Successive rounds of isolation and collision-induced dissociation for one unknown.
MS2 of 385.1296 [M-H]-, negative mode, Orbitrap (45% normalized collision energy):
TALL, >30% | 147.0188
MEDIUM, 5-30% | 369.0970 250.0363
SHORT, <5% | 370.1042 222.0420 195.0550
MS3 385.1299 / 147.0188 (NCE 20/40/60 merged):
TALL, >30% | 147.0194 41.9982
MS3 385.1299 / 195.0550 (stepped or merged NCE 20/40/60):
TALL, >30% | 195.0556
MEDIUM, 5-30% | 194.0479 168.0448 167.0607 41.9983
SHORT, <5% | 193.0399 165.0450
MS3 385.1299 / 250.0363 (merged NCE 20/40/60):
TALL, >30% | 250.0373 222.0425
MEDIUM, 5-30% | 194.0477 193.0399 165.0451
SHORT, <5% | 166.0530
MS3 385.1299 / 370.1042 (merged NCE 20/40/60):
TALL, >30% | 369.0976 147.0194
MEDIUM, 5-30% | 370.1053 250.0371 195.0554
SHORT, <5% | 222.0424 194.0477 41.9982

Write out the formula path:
C22H17N4O3-, minus C10H10N2O2 gives C12H7N2O-
What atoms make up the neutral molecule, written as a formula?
C22H18N4O3
Annotated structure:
CN(C)c1ccc(NC(=O)c2cccc(N3C(=O)c4cccnc4C3=O)c2)cc1
